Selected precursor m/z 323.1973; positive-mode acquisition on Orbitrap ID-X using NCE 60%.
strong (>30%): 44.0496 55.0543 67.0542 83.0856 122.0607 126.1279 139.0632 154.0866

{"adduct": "[M+H]+", "precursor_ion": "C17H27N2O4+", "fragments": "154.0866 C8H12NO2+, 139.0632 C7H9NO2+, 83.0856 C6H11+, 55.0543 C4H7+, 44.0496 C2H6N+", "formula": "C17H26N2O4", "rdbe": "6", "groups": "alcohol; methoxy; urea; benzene ring", "smiles": "COc1ccc(NC(=O)NCC(O)C2CCCCC2)c(OC)c1"}
